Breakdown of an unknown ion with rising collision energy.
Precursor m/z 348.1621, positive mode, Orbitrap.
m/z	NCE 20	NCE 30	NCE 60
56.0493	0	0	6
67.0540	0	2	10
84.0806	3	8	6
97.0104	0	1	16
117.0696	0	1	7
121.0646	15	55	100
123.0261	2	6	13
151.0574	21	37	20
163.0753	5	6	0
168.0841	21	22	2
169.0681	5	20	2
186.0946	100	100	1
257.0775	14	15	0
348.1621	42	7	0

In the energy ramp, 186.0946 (C9H16NOS+) starts as the base peak and 121.0646 (C8H9O+) ends as it.
Which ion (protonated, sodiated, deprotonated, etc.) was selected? [M+H]+. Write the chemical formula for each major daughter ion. 186.0946 C9H16NOS+; 169.0681 C9H13OS+; 168.0841 C9H14NS+; 151.0574 C9H11S+; 123.0261 C7H7S+; 121.0646 C8H9O+; 97.0104 C5H5S+. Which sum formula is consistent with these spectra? C19H25NO3S. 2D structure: COc1ccc(CCC(=O)NCCC(CCO)c2cccs2)cc1.
